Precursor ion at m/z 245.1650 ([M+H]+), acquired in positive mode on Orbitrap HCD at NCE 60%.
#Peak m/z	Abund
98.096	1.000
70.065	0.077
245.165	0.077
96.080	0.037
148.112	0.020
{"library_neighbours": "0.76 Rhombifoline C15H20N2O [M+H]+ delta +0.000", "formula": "C15H20N2O", "precursor_ion": "C15H21N2O+", "class": "Lupin alkaloids", "smiles": "O=c1cccc2n1CC1CC2CN2CCCCC12", "main_family": "Fabaceae"}
